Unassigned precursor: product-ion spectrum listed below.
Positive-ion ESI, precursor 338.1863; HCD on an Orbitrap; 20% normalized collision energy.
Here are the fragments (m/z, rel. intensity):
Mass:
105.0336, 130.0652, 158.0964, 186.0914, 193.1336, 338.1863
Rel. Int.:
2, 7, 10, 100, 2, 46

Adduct [M+H]+ -> M = 338.1863 - 1.0073 = 337.1790 Da
5 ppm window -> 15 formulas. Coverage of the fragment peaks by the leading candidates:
C20H23N3O2 0.0 ppm, 100%
C10H21F2N9O2 +1.2 ppm, 93%
C17H24FN3O3 -3.4 ppm, 100%
C13H20FN9O +4.6 ppm, 100%
C18H28NO3P -4.9 ppm, 99%
Rather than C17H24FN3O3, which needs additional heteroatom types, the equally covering C20H23N3O2 is selected (0.0 ppm, RDBE 11).
Going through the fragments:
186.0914 C12H12NO+, loss of C8H12N2O
158.0964 C11H12N+, loss of C9H12N2O2
130.0652 C9H8N+, loss of C11H16N2O2
Structure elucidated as CN(CCCc1cc(-c2ccccc2)no1)C(=O)C1(C#N)CCCC1; its formula is C20H23N3O2.
